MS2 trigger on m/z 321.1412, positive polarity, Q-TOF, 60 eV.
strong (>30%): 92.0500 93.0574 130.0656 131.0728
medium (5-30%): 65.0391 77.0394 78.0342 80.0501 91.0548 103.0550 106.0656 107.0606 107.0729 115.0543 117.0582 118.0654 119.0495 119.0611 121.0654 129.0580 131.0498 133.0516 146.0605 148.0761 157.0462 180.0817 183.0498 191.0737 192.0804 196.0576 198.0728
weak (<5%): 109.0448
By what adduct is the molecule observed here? [M+H]+. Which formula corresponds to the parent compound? C17H18F2N2O2. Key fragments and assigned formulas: 130.0656 C9H8N+, 93.0574 C6H7N+, 92.0500 C6H6N+. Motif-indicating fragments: 91.0548 = benzyl/tropylium. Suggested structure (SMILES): FC(F)Oc1cccc(C2CN(Cc3ccccn3)CCO2)c1.
